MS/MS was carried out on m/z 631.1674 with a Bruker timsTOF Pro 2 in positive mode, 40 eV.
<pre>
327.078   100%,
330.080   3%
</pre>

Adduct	[2M+Na]+
Formula	C15H16N2O3S
Fragments	327.078 C15H16N2NaO3S+
